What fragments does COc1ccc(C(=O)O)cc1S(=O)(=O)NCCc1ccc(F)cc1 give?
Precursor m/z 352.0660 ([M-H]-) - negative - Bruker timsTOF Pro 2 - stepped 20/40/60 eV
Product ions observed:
64.9712 [8] 109.0467 [15]
136.0568 [11] 186.0231 [14]
202.0340 [23] 276.0500 [7]
308.0770 [100] 352.0664 [40]
Ion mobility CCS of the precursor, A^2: 180.0
